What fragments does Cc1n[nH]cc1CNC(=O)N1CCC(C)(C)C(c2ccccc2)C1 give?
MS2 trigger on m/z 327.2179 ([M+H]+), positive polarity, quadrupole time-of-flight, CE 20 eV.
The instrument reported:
83.061 / 0.57 C4H7N2+
95.061 / 0.05 C5H7N2+
132.081 / 0.04 C9H10N+
188.144 / 0.20 C13H18N+
216.139 / 0.96 C14H18NO+
233.166 / 0.07 C14H21N2O+
245.166 / 1.00 C15H21N2O+
327.219 / 0.04 C19H27N4O+
